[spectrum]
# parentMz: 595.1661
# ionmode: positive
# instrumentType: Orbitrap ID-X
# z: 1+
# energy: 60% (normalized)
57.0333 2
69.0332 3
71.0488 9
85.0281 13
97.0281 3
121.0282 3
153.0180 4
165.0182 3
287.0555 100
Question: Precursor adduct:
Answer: [M+H]+
Question: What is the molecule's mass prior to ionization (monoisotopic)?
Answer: 594.1585
Question: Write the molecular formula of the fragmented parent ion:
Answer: C27H31O15+
Question: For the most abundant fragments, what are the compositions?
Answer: 287.0555 C15H11O6+, 165.0182 C8H5O4+, 153.0180 C7H5O4+, 85.0281 C4H5O2+, 71.0488 C4H7O+
Question: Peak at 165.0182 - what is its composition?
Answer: C8H5O4+
Question: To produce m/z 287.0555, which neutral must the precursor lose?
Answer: C12H20O9
Question: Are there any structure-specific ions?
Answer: 153.0180 = flavonoid A-ring RDA ion (1,3A+)
Question: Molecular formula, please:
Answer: C27H30O15
Question: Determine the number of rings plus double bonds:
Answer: 13
Question: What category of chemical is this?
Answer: Flavonoid glycosides
Question: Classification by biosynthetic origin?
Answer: Shikimates and Phenylpropanoids; Flavonoids
Question: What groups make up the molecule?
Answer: phenol; alcohol; glycoside; benzene ring
Question: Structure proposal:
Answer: CC1OC(OC2C(Oc3cc(O)c4c(=O)c(O)c(-c5ccc(O)cc5)oc4c3)OC(CO)C(O)C2O)C(O)C(O)C1O
Question: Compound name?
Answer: kaempferol-7-O-hexosyl(1-2)deoxyhexoside
Question: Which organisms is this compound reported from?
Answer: Camellia sinensis
